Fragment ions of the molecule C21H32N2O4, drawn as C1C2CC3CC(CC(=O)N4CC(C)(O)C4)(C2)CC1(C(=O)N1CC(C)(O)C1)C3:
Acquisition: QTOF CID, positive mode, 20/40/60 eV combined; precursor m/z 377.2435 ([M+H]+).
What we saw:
70.0656 [5%](C4H8N+)  88.0758 [11%](C4H10NO+)  91.0545 [4%]  93.0703 [4%]  105.0703 [5%]  114.0553 [8%](C5H8NO2+)  133.1016 [9%](C10H13+)  147.1171 [4%](C11H15+)  161.0967 [3%](C11H13O+)  175.1119 [3%](C12H15O+)  206.1179 [7%](C12H16NO2+)  220.1703 [2%](C14H22NO+)  248.1651 [18%](C15H22NO2+)  262.1809 [29%](C16H24NO2+)  290.1753 [15%](C17H24NO3+)  377.2447 [100%](C21H33N2O4+)
